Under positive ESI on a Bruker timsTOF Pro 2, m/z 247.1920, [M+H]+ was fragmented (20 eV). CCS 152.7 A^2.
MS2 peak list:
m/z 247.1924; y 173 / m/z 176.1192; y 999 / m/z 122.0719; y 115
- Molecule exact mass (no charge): 246.1844
- What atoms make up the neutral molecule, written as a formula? C14H22N4
- Translate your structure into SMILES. C1CCCN1C1CCCN(c2cnccn2)CC1
- Record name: 1-(pyrazin-2-yl)-4-(pyrrolidin-1-yl)azepane
